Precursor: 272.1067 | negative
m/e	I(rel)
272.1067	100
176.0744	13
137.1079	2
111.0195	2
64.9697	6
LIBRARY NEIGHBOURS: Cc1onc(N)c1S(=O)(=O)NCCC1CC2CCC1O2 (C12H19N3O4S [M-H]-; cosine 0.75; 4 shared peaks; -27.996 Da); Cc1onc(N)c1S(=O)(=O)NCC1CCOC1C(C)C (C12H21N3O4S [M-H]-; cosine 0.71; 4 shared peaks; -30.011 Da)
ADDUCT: [M-H]-
CANDIDATE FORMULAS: C12H12FN7 (+0.6 ppm), C9H21FNO5P (-0.6 ppm), C11H19N3O3S (-2.7 ppm), C11H22ClF2NS (+3.7 ppm); 13 CHNOPSFCl formulas within 5 ppm
FORMULA: C11H19N3O3S
SMILES: Cc1onc(N)c1S(=O)(=O)NC1CCCC1(C)C
INSTRUMENT: Orbitrap ID-X
COLLISION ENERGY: NCE 20%
